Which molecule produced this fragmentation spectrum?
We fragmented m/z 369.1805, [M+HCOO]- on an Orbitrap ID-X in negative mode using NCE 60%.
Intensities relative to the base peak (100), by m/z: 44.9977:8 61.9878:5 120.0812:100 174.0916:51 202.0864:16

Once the [M+HCOO]- adduct is accounted for, M = 369.1805 - 44.9982 = 324.1823 Da.
Elemental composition C20H24N2O2 (-4.6 ppm, RDBE 10), picked from 15 formulas within 5 ppm.
Product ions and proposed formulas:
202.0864 C12H12NO2-, loss of C9H13NO2
174.0916 C11H12NO-, loss of C10H13NO3
120.0812 C8H10N-, loss of C13H15NO4
Annotation: c1c(C)cc(NC(=O)CCC(=O)Nc2cc(C)cc(C)c2)cc1C, C20H24N2O2
